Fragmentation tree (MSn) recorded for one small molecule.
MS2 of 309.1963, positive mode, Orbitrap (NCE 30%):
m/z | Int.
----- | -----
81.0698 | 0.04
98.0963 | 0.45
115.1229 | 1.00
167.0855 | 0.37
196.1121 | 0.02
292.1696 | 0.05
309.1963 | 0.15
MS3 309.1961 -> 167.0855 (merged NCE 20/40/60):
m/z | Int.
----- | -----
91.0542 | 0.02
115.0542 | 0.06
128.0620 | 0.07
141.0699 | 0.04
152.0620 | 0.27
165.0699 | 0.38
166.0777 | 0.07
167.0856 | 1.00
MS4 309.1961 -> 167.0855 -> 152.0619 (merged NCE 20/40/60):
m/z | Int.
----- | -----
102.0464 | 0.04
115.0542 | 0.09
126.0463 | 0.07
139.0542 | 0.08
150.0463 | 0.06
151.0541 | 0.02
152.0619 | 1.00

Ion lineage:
C20H25N2O+ -(C7H14N2O)-> C13H11+ -(CH3)-> C12H8+
adduct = [M+H]+
formula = C20H24N2O
smiles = CC1CC(CN)CN1C(=O)Cc1ccc(-c2ccccc2)cc1
